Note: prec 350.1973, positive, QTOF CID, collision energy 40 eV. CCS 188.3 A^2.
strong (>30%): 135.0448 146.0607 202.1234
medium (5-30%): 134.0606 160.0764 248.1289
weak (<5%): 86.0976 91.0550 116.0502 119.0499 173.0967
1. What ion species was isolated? [M+H]+
2. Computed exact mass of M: 349.1889
3. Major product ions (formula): 202.1234 C13H16NO+, 146.0607 C9H8NO+, 135.0448 C8H7O2+
4. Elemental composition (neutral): C19H27NO5
5. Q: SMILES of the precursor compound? CC(C)CC(NC(=O)c1ccccc1COC1CCOCC1)C(=O)O
